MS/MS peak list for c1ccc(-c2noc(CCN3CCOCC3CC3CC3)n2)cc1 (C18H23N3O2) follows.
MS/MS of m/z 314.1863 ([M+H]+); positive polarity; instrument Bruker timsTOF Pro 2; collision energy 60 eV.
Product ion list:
S [over 30%]	100.0762 [C5H10NO+], 98.0606 [C5H8NO+], 86.0606 [C4H8NO+]
M [5 to 30%]	154.1230 [C9H16NO+], 124.1125 [C8H14N+], 79.0548 [C6H7+], 81.0704 [C6H9+], 70.0656 [C4H8N+], 126.0913 [C7H12NO+], 96.0809 [C6H10N+], 111.0685 [C6H9NO+], 72.0815 [C4H10N+], 77.0390 [C6H5+], 80.0500 [C5H6N+], 85.0525 [C4H7NO+], 125.0838 [C7H11NO+], 112.0753 [C6H10NO+]
W [up to 5%]	94.0660 [C6H8N+], 95.0736 [C6H9N+], 69.0705 [C5H9+]
Collision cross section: 175.0
